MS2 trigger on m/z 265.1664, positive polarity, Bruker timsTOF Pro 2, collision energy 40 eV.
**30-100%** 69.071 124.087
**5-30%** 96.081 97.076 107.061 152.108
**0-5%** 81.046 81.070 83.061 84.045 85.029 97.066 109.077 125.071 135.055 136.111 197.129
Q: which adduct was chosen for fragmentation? [M+H]+. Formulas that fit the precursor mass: C13H20N4O2 (+1.9 ppm), C10H21FN4O3 (-2.4 ppm), C13H28OS2 (+3.7 ppm), C8H21ClN8 (+5.1 ppm), C12H24O6 (+6.9 ppm); 7 CHNOPSFCl formulas within 10 ppm. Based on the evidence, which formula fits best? C13H20N4O2. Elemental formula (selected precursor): C13H21N4O2+. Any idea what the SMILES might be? C(N)(=O)C(C)(Cn1cccn1)NC(=O)C1CCCC1.
